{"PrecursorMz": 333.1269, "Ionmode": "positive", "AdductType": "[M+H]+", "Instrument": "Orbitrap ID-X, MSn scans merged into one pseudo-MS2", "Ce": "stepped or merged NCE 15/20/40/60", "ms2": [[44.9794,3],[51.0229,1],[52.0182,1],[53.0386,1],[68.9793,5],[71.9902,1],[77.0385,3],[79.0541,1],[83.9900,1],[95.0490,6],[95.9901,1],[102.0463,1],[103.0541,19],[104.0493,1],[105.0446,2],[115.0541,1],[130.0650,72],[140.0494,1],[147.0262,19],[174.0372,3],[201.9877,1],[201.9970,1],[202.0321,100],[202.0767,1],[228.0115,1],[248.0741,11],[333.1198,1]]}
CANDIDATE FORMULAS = C17H20N2O3S (+0.5 ppm), C12H23F3N2OS2 (-2.3 ppm), C17H18ClFN4 (-2.3 ppm), C11H21N6O2PS (+3.6 ppm), C12H20F4N2O2S (+4.4 ppm); 37 CHNOPSFCl formulas within 5 ppm
FORMULA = C17H20N2O3S
FRAGMENTS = 248.0741 C13H14NO2S+, 202.0321 C11H8NOS+, 174.0372 C10H8NS+, 77.0385 C6H5+
DIAGNOSTIC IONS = 77.0385 = phenyl
RDBE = 9
SMILES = CCCNC(=O)Nc1cc(-c2ccccc2)sc1C(=O)OCC
